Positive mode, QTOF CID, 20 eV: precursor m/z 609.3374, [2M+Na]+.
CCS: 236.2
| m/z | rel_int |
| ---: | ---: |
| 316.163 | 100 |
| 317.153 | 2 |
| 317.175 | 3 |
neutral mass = 293.1739
formula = C15H23N3O3
fragments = 316.163 C15H23N3NaO3+
